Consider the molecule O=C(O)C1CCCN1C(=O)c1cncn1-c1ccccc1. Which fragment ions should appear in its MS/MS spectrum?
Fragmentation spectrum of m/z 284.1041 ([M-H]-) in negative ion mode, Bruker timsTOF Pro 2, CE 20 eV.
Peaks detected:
below 5%: 212.0826 [C12H10N3O-]; 94.0162 [C4H2N2O-]. 5-30%: 169.0406 [C10H5N2O-]. above 30% of base peak: 284.1038 [C15H14N3O3-]; 240.1142 [C14H14N3O-]; 170.0483 [C10H6N2O-].
